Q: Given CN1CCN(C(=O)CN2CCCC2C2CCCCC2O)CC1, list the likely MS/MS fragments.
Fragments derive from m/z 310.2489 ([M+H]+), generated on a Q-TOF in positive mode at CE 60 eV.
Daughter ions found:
data:
  - {mass: 164.144, height: 5}
  - {mass: 101.108, height: 6}
  - {mass: 99.092, height: 4}
  - {mass: 93.070, height: 7}
  - {mass: 91.054, height: 7}
  - {mass: 84.081, height: 100}
  - {mass: 82.065, height: 12}
  - {mass: 81.070, height: 5}
  - {mass: 79.054, height: 7}
  - {mass: 77.039, height: 5}
  - {mass: 67.054, height: 5}
CCS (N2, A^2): 178.6
